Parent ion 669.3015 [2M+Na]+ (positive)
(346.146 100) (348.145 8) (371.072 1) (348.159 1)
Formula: C17H25NO3S
Fragments: 346.146 C17H25NNaO3S+
Instrument: Bruker timsTOF Pro 2
Collision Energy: 40 eV
Ccs: 254.1
